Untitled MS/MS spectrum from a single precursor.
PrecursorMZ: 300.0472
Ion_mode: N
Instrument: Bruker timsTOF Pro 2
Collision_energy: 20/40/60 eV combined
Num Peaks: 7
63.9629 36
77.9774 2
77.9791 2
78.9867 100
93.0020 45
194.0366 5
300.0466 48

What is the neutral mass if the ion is [M-H]-? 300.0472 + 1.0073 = 301.0545 Da.
Of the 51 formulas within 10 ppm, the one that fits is C13H16ClNO3S (+1.8 ppm, RDBE 6).
With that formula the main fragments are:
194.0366 C10H9ClNO-, loss of C3H6O2S
93.0020 C2H5O2S-, loss of C11H10ClNO
78.9867 CH3O2S-, loss of C12H12ClNO
63.9629 O2S-, loss of C13H15ClNO
Pieces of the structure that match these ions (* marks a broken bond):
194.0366 *NC(=O)C1(c2cccc(Cl)c2)CC1
93.0020 *CS(C)(=O)=O
78.9867 *S(C)(=O)=O
Final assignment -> 1-(3-chlorophenyl)-N-(2-methanesulfonylethyl)cyclopropane-1-carboxamide, C13H16ClNO3S, CS(=O)(=O)CCNC(=O)C1(c2cccc(Cl)c2)CC1
